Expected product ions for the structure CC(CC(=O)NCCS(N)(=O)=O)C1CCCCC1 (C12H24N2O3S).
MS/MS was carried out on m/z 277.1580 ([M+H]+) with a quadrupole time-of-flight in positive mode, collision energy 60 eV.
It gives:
65.0381 <3> [C5H5+] 66.0481 <2> [C5H6+] 67.0567 <12> 77.0400 <100> [C6H5+] 79.0557 <58> [C6H7+] 81.0706 <45> [C6H9+] 84.0917 <2> [C6H12+] 91.0553 <60> [C7H7+] 93.0710 <64> [C7H9+] 105.0710 <25> [C8H9+] 107.0857 <22> [C8H11+] 109.1021 <30> [C8H13+] 120.0964 <8> 135.1171 <13> [C10H15+]
Ion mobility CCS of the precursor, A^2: 246.4
